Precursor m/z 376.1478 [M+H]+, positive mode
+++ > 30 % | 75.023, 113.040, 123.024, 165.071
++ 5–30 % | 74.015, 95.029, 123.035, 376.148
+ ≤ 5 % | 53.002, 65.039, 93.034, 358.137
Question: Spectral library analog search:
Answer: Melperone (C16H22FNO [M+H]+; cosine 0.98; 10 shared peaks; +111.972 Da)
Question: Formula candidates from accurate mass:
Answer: C21H23ClFNO2 (+1.0 ppm), C11H26FN5O4S2 (-1.3 ppm), C14H31ClNO4PS (+1.4 ppm), C13H30ClN3O3S2 (-3.2 ppm), C11H23F2N5O5S (+4.6 ppm); 54 CHNOPSFCl formulas within 5 ppm
Question: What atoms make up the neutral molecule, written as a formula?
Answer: C21H23ClFNO2
Question: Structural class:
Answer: Organic oxygen compounds > Organooxygen compounds > Carbonyl compounds
Question: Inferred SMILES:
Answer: O=C(CCCN1CCC(O)(c2ccc(Cl)cc2)CC1)c1ccc(F)cc1
Question: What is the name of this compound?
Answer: haloperidol
Question: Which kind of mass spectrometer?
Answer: Orbitrap ID-X, MSn scans merged into one pseudo-MS2
Question: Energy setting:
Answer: merged NCE 20/30/40/60
